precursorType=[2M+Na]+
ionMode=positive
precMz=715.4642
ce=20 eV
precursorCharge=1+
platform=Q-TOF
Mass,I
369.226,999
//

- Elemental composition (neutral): C19H30N4O2
- State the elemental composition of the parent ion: C38H60N8NaO4+
- RDB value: 7
